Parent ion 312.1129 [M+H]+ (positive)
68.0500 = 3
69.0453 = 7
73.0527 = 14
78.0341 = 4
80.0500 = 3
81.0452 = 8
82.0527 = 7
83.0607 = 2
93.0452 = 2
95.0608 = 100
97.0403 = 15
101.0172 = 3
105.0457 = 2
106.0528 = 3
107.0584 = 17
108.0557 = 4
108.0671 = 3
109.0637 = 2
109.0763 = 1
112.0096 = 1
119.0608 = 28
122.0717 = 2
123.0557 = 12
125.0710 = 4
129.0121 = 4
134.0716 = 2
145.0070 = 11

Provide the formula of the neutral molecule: C12H17N5O3S
Give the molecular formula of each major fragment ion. 145.0070 C4H5N2O2S+, 123.0557 C6H7N2O+, 119.0608 C7H7N2+, 107.0584 C6H7N2+, 95.0608 C5H7N2+
The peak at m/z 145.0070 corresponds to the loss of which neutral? C8H13N3O
Identify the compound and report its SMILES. COC1CC(c2ncc[nH]2)N(S(=O)(=O)c2ccnn2C)C1
Instrument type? Bruker timsTOF Pro 2
Collision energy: 60 eV
Collision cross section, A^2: 164.6
